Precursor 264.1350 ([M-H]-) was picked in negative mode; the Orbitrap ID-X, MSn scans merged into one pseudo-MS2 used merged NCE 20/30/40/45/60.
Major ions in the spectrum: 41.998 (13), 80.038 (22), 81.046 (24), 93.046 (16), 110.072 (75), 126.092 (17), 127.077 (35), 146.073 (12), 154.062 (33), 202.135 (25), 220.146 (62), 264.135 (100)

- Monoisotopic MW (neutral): 265.1426
- What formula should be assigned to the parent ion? C13H18N3O3-
- Interpreted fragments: 220.146 C12H18N3O-; 202.135 C12H16N3-; 154.062 C6H8N3O2-; 110.072 C5H8N3-; 81.046 C4H5N2-
- Ion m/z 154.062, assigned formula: C6H8N3O2-
- What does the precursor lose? CO2 (carbon dioxide) to 220.146
- Are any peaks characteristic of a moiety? 41.998 = cyanate
- Best-fit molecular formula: C13H19N3O3
- How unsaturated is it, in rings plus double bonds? 6
- Can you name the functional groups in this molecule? carboxylic acid, amide, imidazole
- What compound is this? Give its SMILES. OC(=O)C(Cc1cnc[nH]1)NC(=O)C1CC(C)(C)C1
